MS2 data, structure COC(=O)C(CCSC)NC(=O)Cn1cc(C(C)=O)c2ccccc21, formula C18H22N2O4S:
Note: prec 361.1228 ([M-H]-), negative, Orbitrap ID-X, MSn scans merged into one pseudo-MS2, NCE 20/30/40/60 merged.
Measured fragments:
  46.9956(0.029)
  112.0036(0.040)
  115.0424(0.044)
  116.0501(0.369)
  128.0500(0.041)
  143.0371(0.032)
  158.0602(1.000)
  172.0760(0.059)
  173.0139(0.022)
  329.0945(0.067)
  361.1204(0.048)
